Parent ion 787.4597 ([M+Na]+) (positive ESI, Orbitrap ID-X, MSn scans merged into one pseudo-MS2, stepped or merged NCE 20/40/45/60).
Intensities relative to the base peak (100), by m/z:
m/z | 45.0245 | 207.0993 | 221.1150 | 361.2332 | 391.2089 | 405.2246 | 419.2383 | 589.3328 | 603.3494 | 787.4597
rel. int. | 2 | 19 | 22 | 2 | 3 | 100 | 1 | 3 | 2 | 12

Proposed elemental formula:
C42H68O12
Name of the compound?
Dinactin
Canonical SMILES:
CCC1CC2CCC(O2)C(C)C(=O)OC(C)CC2CCC(O2)C(C)C(=O)OC(CC)CC2CCC(O2)C(C)C(=O)OC(C)CC2CCC(O2)C(C)C(=O)O1
